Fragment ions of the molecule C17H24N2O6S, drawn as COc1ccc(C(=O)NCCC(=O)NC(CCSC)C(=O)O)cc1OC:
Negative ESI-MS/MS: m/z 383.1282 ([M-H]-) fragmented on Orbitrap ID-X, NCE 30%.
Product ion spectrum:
Tall, 30-100% | 46.995 148.043 180.066 202.054
Medium, 5-30% | 41.998 110.060 146.064 154.050 158.064 383.129
Short, 0-5% | 98.061 339.137
